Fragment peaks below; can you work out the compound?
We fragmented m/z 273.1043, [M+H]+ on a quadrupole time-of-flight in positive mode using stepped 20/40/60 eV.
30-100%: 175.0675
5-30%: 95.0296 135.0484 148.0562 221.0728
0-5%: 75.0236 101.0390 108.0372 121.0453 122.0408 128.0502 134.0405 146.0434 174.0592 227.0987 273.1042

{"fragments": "221.0728 C11H10FN2O2+, 175.0675 C10H8FN2+, 95.0296 C6H4F+", "formula": "C15H13FN2O2", "rdbe": "10", "groups": "ester; benzene ring; pyrazole; aryl fluoride; alkyne", "smiles": "C#CC(C)OC(=O)Cc1ccn(-c2ccc(F)cc2)n1", "name": "but-3-yn-2-yl 2-[1-(4-fluorophenyl)-1H-pyrazol-3-yl]acetate"}
